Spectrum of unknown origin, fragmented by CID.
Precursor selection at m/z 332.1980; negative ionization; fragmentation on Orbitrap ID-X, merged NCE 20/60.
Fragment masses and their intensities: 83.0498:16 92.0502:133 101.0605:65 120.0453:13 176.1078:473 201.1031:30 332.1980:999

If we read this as [M-H]-, the neutral should be 332.1980 + 1.0073 = 333.2053 Da.
Considering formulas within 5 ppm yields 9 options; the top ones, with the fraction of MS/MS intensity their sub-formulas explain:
C18H27N3O3 +0.1 ppm, 100%
C11H27N9OS -2.0 ppm, 87%
C12H28N7O2P +3.2 ppm, 96%
C11H24FN9O2 +4.7 ppm, 100%
Result: C18H27N3O3 (+0.1 ppm, RDBE 7). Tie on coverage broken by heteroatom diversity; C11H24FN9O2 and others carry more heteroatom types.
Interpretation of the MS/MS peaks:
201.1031 C12H13N2O-, loss of C6H13NO2
176.1078 C11H14NO-, loss of C7H12N2O2
92.0502 C6H6N-, loss of C12H20N2O3
Give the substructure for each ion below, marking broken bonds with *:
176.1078 *c1ccccc1NC(=O)C(C)(C)C
92.0502 *Nc1ccccc1*
Compound: CC(C)(C)C(=O)Nc1ccccc1C(=O)NCCN1CCOCC1; Formula: C18H27N3O3
